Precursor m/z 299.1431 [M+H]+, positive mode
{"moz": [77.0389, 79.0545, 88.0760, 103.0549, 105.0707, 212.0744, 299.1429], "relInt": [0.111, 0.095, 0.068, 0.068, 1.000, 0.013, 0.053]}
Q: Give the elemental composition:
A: C14H22N2O3S
Q: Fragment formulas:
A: 105.0707 C8H9+; 79.0545 C6H7+; 77.0389 C6H5+
Q: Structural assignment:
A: c1cccc(C)c1CNCCS(=O)(=O)N1CCOCC1
Q: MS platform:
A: Bruker timsTOF Pro 2
Q: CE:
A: stepped 20/40/60 eV
Q: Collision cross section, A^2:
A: 171.1
